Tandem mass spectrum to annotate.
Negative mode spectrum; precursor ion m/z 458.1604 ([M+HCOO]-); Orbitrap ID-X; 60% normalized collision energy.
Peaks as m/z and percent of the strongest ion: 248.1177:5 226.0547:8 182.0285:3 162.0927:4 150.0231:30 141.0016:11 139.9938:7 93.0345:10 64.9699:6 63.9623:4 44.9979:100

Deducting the [M+HCOO]- adduct from the precursor gives 458.1604 - 44.9982 = 413.1622 Da.
64 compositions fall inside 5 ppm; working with C18H27N3O6S (+0.3 ppm; RDBE 7).
Which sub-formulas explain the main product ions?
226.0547 C10H12NO3S-, loss of C9H16N2O5
162.0927 C10H12NO-, loss of C9H16N2O7S
150.0231 C4H8NO3S-, loss of C15H20N2O5
141.0016 C6H5O2S-, loss of C13H23N3O6
139.9938 C6H4O2S-, loss of C13H24N3O6
64.9699 HO2S-, loss of C19H27N3O6
63.9623 O2S-, loss of C19H28N3O6
Fragment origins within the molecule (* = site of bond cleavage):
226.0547 *c1ccc(S(=O)(=O)N2CCOCC2)cc1*
150.0231 *S(=O)(=O)N1CCOCC1
Name: 2-methoxy-N-[2-(4-morpholinyl)ethyl]-5-(4-morpholinylsulfonyl)benzamide; Formula: C18H27N3O6S; SMILES: COc1ccc(S(=O)(=O)N2CCOCC2)cc1C(=O)NCCN1CCOCC1
